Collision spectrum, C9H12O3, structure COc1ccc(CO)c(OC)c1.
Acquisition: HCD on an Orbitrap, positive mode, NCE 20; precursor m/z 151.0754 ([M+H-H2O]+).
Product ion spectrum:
mass/charge:
121.0647; 151.0754; 139.0753; 91.0540; 95.0489; 45.0334
I:
100; 82; 27; 20; 6; 4
ann:
C8H9O+; C9H11O2+; C8H11O2+; C7H7+; C6H7O+; -
